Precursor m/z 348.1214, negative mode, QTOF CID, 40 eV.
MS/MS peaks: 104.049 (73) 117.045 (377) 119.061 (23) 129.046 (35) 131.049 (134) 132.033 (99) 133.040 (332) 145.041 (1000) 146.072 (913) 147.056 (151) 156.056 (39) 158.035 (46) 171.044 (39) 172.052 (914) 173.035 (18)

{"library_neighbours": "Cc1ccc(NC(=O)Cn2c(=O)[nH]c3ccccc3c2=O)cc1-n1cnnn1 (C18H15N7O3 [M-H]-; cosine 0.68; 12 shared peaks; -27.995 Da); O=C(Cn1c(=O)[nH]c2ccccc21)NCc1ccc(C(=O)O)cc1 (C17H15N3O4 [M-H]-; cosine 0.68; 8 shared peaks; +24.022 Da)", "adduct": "[M-H]-", "neutral_mass": "349.1287", "formula": "C17H15N7O2", "smiles": "c1(NC(=O)Cn2c(=O)[nH]c3ccccc32)ccc(C)c(-n2cnnn2)c1"}
